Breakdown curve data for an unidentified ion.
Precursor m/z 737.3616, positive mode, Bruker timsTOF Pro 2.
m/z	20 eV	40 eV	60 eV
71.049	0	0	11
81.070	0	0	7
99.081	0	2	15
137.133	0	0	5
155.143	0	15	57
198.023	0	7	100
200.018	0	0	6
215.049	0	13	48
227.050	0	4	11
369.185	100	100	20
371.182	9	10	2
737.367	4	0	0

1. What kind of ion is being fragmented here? [2M+H]+
2. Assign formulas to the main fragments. 198.023 C8H8NO3S+; 155.143 C10H19O+; 99.081 C6H11O+; 71.049 C4H7O+
3. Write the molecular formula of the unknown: C18H28N2O4S
4. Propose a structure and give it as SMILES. Cc1ccc(C(=O)NCC2CCCOC2C(C)(C)C)cc1S(N)(=O)=O
